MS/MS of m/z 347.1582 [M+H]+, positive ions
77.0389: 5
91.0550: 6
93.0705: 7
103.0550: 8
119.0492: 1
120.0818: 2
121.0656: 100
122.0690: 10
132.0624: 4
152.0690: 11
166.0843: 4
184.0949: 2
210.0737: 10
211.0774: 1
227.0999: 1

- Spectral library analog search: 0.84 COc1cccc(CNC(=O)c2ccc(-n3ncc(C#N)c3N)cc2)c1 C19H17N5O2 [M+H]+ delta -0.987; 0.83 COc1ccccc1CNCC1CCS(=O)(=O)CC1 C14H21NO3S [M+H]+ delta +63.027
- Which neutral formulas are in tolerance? C16H21F3N2O3 (+1.4 ppm), C13H26Cl2F2N4 (+1.9 ppm), C10H22F3N6O2P (+4.4 ppm), C10H24ClFN6O4 (-6.5 ppm), C11H19F5N6O (-9.0 ppm); 66 CHNOPSFCl formulas within 10 ppm
- Proposed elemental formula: C16H21F3N2O3
- Give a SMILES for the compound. COC1(C(F)(F)F)CCN(C(=O)NC2CCCc3occc32)CC1
- MS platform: Bruker timsTOF Pro 2
- Collision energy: 40 eV
- CCS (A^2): 175.9
